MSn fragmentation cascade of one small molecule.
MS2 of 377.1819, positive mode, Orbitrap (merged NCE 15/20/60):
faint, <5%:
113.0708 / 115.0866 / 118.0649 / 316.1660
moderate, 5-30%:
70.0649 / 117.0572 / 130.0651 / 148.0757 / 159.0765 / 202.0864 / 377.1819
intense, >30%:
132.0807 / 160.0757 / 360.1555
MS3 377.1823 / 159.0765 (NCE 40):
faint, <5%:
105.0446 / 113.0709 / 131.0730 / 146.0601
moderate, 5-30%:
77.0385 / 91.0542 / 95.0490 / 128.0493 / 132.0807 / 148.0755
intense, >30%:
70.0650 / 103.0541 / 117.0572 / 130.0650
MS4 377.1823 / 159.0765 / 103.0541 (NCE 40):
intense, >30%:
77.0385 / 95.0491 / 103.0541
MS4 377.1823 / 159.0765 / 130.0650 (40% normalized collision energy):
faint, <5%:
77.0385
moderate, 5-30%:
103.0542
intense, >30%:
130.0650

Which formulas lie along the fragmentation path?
C18H25N4O5+, minus C12H14N2O2 gives C6H11N2O3+
adduct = [M+H]+
formula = C18H24N4O5
smiles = COc1cccc2ccn(CCC(=O)NC(CCCNC(N)=O)C(=O)O)c12
